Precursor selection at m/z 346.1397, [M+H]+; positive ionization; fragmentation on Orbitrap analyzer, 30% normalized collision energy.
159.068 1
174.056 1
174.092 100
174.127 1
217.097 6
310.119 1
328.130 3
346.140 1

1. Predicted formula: C17H19N3O5
2. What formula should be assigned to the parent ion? C17H20N3O5+
3. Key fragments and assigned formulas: 217.097 C12H13N2O2+, 174.092 C11H12NO+
4. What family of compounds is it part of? Organoheterocyclic compounds / Azolidines
5. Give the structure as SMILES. COc1ccc2[nH]cc(CCN3C(=O)NC(CCC(=O)O)C3=O)c2c1
6. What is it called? (S)-3-(1-(2-(5-methoxy-1H-indol-3-yl)ethyl)-2,5-dioxoimidazolidin-4-yl)propanoic acid
